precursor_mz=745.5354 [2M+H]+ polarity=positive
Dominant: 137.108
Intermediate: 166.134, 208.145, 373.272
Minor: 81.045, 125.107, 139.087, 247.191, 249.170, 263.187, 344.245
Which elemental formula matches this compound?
C20H32N6O
Rings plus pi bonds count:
8
Present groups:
lactam, secondary amine, pyrazole
Assigned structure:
C1C(=O)N(C)C(c2c(C)nn(C)c2C)C1CNCc1cnn(CC(C)C)c1
Instrument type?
Bruker timsTOF Pro 2
Energy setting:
40 eV
Collision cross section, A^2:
282.5
